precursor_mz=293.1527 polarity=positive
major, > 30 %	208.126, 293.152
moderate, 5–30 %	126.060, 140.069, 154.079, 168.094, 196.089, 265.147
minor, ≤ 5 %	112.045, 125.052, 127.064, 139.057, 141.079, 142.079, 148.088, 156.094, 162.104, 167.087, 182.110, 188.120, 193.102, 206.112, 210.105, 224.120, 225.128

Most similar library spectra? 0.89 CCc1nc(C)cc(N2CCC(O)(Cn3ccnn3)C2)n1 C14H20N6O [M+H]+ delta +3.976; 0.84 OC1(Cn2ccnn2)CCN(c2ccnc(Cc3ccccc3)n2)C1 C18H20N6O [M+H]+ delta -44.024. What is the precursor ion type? [M+H]+. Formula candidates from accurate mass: C12H24N2O4S (-0.9 ppm), C13H17FN6O (+2.2 ppm), C18H19F3 (+5.3 ppm), C15H23F3S (-6.3 ppm), C15H26ClFS (+9.1 ppm); 24 CHNOPSFCl formulas within 10 ppm. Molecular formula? C13H17FN6O. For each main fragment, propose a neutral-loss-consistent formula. 208.126 C11H15FN3+, 196.089 C9H11FN3O+, 168.094 C8H11FN3+, 154.079 C7H9FN3+, 142.079 C6H9FN3+, 140.069 C5H8N4O+, 126.060 C6H7FN2+, 125.052 C6H6FN2+. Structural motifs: alcohol, pyrrolidine, pyrimidine, aryl fluoride. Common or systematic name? 1-(6-ethyl-5-fluoropyrimidin-4-yl)-3-[(1H-1,2,3-triazol-1-yl)methyl]pyrrolidin-3-ol. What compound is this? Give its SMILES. N1(c2ncnc(CC)c2F)CCC(O)(Cn2ccnn2)C1. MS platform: Bruker timsTOF Pro 2. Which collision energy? stepped 20/40/60 eV. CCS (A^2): 162.9.
